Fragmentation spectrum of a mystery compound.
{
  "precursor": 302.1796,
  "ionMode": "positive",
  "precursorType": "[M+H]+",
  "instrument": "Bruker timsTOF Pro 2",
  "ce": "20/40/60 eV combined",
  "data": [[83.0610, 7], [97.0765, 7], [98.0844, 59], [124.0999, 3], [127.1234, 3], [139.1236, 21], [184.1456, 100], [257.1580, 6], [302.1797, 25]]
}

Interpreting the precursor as [M+H]+ gives M = 302.1796 - 1.0073, i.e. 301.1723 Da.
Q: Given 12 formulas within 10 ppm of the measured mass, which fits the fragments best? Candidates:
C15H25ClFN3 +0.7 ppm, 48%
C13H21F2N5O +3.0 ppm, 51%
C13H24FN5S -4.4 ppm, 48%
C16H20FN5 +6.8 ppm, 48%
C12H23N5O4 -8.9 ppm, 48%
Coverage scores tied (C13H21F2N5O, C16H20FN5); formula set to C13H21F2N5O (+3.0 ppm, RDBE 5).
What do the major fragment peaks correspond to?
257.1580 C12H19F2N4+, loss of formamide (or NH3 + CO) (CH3NO)
184.1456 C9H18N3O+, loss of C4H4F2N2
139.1236 C8H15N2+, loss of C5H7F2N3O
98.0844 C5H10N2+, loss of C8H12F2N3O
97.0765 C5H9N2+, loss of C8H13F2N3O
83.0610 C4H7N2+, loss of C9H15F2N3O
Product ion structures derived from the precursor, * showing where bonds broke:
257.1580 *C(CC)N1CCN(Cc2nccn2C(F)F)CC1
184.1456 *CN1CCN(C(CC)C(N)=O)CC1
139.1236 *CN1CCN(C(*)CC)CC1
98.0844 *CN1CCN(*)CC1
Annotation: CCC(C(N)=O)N1CCN(Cc2nccn2C(F)F)CC1, C13H21F2N5O
